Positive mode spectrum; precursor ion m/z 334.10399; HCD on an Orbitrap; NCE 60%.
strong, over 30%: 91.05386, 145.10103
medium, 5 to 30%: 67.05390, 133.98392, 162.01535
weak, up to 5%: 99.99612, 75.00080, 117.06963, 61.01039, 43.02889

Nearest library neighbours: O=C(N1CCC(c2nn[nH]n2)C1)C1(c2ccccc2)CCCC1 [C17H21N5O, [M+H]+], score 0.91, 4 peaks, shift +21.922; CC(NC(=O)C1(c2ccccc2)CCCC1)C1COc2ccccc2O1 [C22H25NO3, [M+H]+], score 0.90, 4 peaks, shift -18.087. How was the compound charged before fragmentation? [M+H]+. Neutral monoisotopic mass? 333.0970. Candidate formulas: C16H19N3OS2 (-0.7 ppm), C12H16FN3O7 (-1.5 ppm), C11H19F4N3S2 (+3.2 ppm); 35 CHNOPSFCl formulas within 5 ppm. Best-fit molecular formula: C16H19N3OS2. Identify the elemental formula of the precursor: C16H20N3OS2+. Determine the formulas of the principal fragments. 162.01535 C4H8N3S2+; 145.10103 C11H13+; 133.98392 C2H4N3S2+; 91.05386 C7H7+; 67.05390 C5H7+. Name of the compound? N-[5-(ethylsulfanyl)-1,3,4-thiadiazol-2-yl]-1-phenylcyclopentanecarboxamide. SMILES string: CCSc1nnc(NC(=O)C2(c3ccccc3)CCCC2)s1.
